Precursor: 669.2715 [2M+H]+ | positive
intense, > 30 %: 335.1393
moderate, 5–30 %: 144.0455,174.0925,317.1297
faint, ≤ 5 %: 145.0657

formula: C20H18N2O3
fragments: 335.1393 C20H19N2O3+, 317.1297 C20H17N2O2+, 174.0925 C11H12NO+, 144.0455 C9H6NO+
groups: carboxylic acid; amide; nitrile; benzene ring; pyrrolidine
smiles: N#CCc1cccc(C(=O)N2CC(C(=O)O)C(c3ccccc3)C2)c1
instrument: Bruker timsTOF Pro 2
collision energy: 40 eV
ccs: 258.8
